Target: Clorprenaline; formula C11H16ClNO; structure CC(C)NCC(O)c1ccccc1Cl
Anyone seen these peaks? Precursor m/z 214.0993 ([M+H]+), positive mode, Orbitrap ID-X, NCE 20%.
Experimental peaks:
118.065 [4]; 154.042 [100]; 196.089 [99]; 214.099 [18]
